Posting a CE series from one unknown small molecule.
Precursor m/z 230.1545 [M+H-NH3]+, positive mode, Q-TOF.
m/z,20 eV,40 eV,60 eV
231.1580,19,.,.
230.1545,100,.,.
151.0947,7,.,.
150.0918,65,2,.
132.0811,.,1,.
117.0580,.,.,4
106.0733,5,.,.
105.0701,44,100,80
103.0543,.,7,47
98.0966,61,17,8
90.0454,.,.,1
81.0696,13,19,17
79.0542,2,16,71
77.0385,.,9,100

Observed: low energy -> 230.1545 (C15H20NO+) base peak; high energy -> 77.0385 (C6H5+) base peak.
FRAGMENTS: 150.0918 C9H12NO+, 105.0701 C8H9+, 103.0543 C8H7+, 98.0966 C6H12N+, 81.0696 C6H9+, 79.0542 C6H7+, 77.0385 C6H5+
FORMULA: C15H22N2O
SMILES: CC(C(=O)NC1CCCCC1N)c1ccccc1
NAME: rac-N-[(1R,2R)-2-aminocyclohexyl]-2-phenylpropanamide
